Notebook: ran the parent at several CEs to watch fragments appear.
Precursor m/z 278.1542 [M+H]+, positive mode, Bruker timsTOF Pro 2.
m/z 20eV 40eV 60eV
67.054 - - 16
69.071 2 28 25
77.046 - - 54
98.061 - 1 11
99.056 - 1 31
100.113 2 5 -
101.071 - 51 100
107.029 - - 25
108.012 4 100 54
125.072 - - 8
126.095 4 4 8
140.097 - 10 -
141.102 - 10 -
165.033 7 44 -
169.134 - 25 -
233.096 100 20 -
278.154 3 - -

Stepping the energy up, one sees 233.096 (C9H17N2O3S+) lose its lead to 101.071 (C4H9N2O+).
{"fragments": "233.096 C9H17N2O3S+; 169.134 C9H17N2O+; 165.033 C4H9N2O3S+; 141.102 C7H13N2O+; 140.097 C7H12N2O+; 108.012 C2H6NO2S+; 107.029 C2H7N2OS+; 101.071 C4H9N2O+", "formula": "C11H23N3O3S", "smiles": "CCNS(=O)(=O)CCNC(=O)N(C)CC1CCC1"}
